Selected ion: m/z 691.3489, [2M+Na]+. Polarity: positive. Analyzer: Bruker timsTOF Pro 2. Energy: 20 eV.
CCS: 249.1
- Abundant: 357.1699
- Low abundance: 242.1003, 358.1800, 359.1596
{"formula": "C17H23FN4O2", "rdbe": "8"}
